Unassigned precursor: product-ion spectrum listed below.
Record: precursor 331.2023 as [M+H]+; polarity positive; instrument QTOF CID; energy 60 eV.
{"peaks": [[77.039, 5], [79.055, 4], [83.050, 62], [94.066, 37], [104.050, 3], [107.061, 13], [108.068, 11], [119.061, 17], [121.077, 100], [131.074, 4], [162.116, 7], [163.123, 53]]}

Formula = C19H26N2O3
Smiles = CC(=O)N1CC(C)CN(C(=O)CC2CCOCC2)c2ccccc21
